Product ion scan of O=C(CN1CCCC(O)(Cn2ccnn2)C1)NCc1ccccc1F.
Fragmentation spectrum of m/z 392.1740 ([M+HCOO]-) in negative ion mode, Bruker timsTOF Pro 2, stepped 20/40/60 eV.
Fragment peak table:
above 30% of base peak: 346.169 [C17H21FN5O2-]
5-30%: 68.025 [C2H2N3-], 263.120 [C14H16FN2O2-]
below 5%: 146.060 [C9H8NO-], 166.067 [C9H9FNO-]
